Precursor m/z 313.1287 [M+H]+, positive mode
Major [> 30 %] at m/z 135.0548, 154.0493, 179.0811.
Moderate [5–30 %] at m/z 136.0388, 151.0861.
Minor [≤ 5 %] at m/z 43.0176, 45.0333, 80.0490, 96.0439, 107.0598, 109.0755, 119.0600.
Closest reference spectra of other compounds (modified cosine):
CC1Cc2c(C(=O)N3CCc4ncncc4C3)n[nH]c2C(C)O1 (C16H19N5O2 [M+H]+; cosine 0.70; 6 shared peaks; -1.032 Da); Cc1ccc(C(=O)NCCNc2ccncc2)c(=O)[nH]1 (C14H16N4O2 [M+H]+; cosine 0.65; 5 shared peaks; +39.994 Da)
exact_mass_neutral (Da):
312.1222
Candidate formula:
C16H16N4O3
Identify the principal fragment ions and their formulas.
179.0811 C9H11N2O2+; 136.0388 C7H6NO2+; 135.0548 C7H7N2O+
Tentative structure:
Cn1cccc(C(=O)NCCn2cc(-c3ccco3)cn2)c1=O
Instrument:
Orbitrap ID-X
Which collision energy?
60% (normalized)
